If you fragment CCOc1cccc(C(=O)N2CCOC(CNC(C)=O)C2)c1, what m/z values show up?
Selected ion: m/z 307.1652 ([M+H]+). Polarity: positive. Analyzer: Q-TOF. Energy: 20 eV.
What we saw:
STRONG [30-100%] | 149.0603 307.1662
MEDIUM [5-30%] | 141.1030 265.1554
WEAK [0-5%] | 192.1028 248.1292
